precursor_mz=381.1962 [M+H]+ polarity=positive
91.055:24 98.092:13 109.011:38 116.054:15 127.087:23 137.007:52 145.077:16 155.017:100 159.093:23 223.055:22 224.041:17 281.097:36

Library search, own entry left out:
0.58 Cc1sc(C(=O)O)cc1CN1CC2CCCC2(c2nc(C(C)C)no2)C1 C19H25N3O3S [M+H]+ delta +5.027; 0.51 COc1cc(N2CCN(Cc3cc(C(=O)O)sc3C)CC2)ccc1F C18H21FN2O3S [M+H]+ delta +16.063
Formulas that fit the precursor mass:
C20H29ClF4 (-1.2 ppm), C18H28N4O3S (+1.9 ppm), C25H29ClO (-4.7 ppm); 64 CHNOPSFCl formulas within 10 ppm
Formula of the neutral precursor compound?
C18H28N4O3S
Formula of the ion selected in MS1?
C18H29N4O3S+
Which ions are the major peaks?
155.017 C7H7O2S+; 137.007 C7H5OS+; 109.011 C6H5S+
Marker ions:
91.055 = benzyl/tropylium
Which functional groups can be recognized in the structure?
sulfone, tertiary amine, urea, benzene ring, piperazine
Assigned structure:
CC(CN1CCN(C)CC1)NC(=O)N1CCS(=O)(=O)c2ccccc2C1
Which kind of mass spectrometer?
Bruker timsTOF Pro 2
Collision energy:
60 eV
CCS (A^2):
182.4
